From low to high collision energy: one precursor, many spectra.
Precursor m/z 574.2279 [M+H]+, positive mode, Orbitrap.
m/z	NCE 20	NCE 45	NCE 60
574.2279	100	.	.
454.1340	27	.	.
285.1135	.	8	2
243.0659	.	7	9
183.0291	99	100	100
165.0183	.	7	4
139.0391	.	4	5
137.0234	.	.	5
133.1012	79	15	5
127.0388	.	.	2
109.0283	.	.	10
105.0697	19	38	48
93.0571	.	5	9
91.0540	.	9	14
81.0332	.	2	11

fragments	454.1340 C24H24NO6S+, 133.1012 C10H13+, 109.0283 C6H5O2+, 105.0697 C8H9+, 91.0540 C7H7+, 81.0332 C5H5O+
formula	C33H35NO6S
class	Anilides
smiles	CC(C)c1ccccc1Cc1cc(C(=O)Nc2ccc(S(=O)(=O)c3ccccc3C(C)(C)C)cc2)c(O)c(O)c1O
name	TW-37
